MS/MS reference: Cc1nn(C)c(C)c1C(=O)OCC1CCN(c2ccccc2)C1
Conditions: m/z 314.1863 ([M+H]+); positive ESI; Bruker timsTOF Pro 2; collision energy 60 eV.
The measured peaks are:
77.040:9 C6H5+
79.056:4 C6H7+
81.071:2
91.055:2 C7H7+
104.051:10 C7H6N+
106.066:6 C7H8N+
118.066:3 C8H8N+
130.066:4 C9H8N+
137.072:100 C7H9N2O+
144.082:7 C10H10N+
Collision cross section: 177.1
